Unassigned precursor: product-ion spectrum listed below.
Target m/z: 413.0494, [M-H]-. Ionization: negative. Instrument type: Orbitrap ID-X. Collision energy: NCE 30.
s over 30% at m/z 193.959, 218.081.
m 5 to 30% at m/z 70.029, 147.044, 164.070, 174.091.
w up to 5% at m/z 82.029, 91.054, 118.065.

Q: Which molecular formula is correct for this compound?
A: C20H19BrN2O3
Q: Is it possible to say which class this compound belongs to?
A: Carboxylic acids and derivatives / Amino acids, peptides, and analogues
Q: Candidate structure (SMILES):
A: O=C(CCn1ccc2ccc(Br)cc21)NC(Cc1ccccc1)C(=O)O
